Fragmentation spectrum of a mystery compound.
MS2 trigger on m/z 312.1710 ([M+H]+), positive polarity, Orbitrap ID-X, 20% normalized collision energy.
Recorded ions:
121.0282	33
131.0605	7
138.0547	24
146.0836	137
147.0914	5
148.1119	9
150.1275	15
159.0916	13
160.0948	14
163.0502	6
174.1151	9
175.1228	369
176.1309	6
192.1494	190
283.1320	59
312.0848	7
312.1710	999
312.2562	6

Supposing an [M+H]+ ion, M works out to 312.1710 - 1.0073 = 311.1637 Da.
14 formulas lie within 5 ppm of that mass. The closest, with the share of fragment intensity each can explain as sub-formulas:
C11H21N9S -1.1 ppm, 92%
C18H21N3O2 +1.1 ppm, 98%
C8H19F2N9O2 +2.4 ppm, 92%
C15H22FN3O3 -2.6 ppm, 98%
Equal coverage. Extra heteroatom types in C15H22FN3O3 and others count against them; C18H21N3O2 stands (+1.1 ppm, RDBE 10).
What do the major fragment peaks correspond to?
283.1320 C16H17N3O2+, loss of C2H5
192.1494 C11H18N3+, loss of C7H4O2
175.1228 C11H15N2+, loss of C7H7NO2
146.0836 C9H10N2+, loss of C9H12NO2
121.0282 C7H5O2+, loss of C11H17N3
Formula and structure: C18H21N3O2; CCN(CC)c1ccc(C=NNC(=O)c2ccc(O)cc2)cc1
